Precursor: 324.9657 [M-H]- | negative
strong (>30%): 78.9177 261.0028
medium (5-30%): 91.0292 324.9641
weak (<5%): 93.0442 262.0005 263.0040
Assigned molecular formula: C12H11BrN2O2S. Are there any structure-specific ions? 78.9177 = bromide. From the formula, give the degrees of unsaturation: 8. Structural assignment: Cc1cccc(S(=O)(=O)Nc2ccccn2)c1Br. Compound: 2-bromo-3-methyl-N-(pyridin-2-yl)benzene-1-sulfonamide. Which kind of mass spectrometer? Bruker timsTOF Pro 2. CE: stepped 20/40/60 eV. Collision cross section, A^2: 262.7.
